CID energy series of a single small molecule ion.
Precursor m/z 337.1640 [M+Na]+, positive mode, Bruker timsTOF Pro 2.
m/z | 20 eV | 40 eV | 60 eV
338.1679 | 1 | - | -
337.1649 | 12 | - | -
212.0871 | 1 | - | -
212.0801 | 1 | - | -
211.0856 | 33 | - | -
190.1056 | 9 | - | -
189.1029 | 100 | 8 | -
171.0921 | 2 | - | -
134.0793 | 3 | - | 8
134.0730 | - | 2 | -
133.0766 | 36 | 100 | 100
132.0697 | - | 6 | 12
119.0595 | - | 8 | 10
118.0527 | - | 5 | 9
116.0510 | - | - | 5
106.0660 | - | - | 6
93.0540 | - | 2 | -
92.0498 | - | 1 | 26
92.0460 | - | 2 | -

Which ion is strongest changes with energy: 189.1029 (C11H13N2O+) at the low end, 133.0766 (C8H9N2+) at the high end.
Q: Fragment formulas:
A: 211.0856 C13H11N2O+; 189.1029 C11H13N2O+; 133.0766 C8H9N2+; 132.0697 C8H8N2+; 92.0498 C6H6N+
Q: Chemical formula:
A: C17H22N4O2
Q: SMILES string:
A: CCCCc1nc(CN2CC(C)C(=O)Nc3ccccc32)no1
Q: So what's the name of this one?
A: 5-[(5-butyl-1,2,4-oxadiazol-3-yl)methyl]-3-methyl-2,3,4,5-tetrahydro-1H-1,5-benzodiazepin-2-one
